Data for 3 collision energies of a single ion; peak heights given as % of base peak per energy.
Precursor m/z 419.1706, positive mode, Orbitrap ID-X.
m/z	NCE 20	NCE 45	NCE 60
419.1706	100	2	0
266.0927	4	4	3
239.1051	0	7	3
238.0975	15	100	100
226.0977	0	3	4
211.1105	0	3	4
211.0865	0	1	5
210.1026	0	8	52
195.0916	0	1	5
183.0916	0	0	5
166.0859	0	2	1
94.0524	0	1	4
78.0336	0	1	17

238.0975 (C14H12N3O+) becomes the base peak at high energy, while 419.1706 (C23H23N4O4+) holds that role at low energy.
{"adduct": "[M+H]+", "formula": "C23H22N4O4", "smiles": "COc1ccc(OC)c(NC(=O)Cn2c(=O)n(-c3ccc(C)cc3)c3ncccc32)c1", "name": "N-(2,5-DIMETHOXYPHENYL)-2-[3-(4-METHYLPHENYL)-2-OXO-1H,2H,3H-IMIDAZO[4,5-B]PYRIDIN-1-YL]ACETAMIDE"}
